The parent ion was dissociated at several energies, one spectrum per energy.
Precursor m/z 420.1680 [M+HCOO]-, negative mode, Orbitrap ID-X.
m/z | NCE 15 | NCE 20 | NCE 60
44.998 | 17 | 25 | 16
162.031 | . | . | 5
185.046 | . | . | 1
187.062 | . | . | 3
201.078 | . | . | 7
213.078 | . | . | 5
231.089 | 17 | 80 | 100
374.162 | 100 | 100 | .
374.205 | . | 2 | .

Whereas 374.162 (C21H20N5O2-) is the most intense fragment under gentle conditions, 231.089 (C11H11N4O2-) prevails under harsh ones.
Give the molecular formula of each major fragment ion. 374.162 C21H20N5O2-; 231.089 C11H11N4O2-. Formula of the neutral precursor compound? C21H21N5O2. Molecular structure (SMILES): O=c1c2cnc(N3CCOCC3)nc2ccn1CCc1c[nH]c2ccccc12.
